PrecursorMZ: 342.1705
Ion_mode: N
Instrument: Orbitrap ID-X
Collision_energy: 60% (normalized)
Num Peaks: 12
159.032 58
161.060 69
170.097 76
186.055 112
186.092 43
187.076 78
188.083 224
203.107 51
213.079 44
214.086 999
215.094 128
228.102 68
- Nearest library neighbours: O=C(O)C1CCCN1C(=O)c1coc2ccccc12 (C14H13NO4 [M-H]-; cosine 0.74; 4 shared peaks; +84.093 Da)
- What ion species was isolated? [M-H]-
- Mass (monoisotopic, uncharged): 343.1784
- Based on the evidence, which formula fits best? C20H25NO4
- What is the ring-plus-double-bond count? 9
- Class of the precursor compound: Anisoles
- Resolved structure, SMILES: COc1ccc(C2(C#N)CCC(C(=O)O)CC2)cc1OC1CCCC1
- Chemical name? Cilomilast
